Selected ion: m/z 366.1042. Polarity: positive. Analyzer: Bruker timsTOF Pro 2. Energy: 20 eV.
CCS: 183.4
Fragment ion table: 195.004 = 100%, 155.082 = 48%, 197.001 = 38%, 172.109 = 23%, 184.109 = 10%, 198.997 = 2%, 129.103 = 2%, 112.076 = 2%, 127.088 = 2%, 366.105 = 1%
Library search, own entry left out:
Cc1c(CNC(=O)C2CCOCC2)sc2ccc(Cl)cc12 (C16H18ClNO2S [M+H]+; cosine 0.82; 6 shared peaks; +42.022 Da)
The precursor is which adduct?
[M+H]+
Neutral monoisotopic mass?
365.0965
Candidate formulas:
C17H20ClN3O2S (+1.2 ppm), C16H9F2N9 (+5.5 ppm), C14H20FNO7S (+6.8 ppm); 118 CHNOPSFCl formulas within 10 ppm
What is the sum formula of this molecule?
C17H20ClN3O2S
MS2 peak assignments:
195.004 C10H8ClS+; 184.109 C8H14N3O2+; 172.109 C7H14N3O2+; 155.082 C7H11N2O2+
What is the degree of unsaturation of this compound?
9
Substructures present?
amide, urea, benzene ring, pyrrolidine, thiophene, aryl chloride
Q: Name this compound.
3-(carbamoylmethyl)-N-[(5-chloro-3-methyl-1-benzothiophen-2-yl)methyl]pyrrolidine-1-carboxamide
What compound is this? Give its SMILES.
c1(C)c(CNC(=O)N2CCC(CC(N)=O)C2)sc2ccc(Cl)cc12
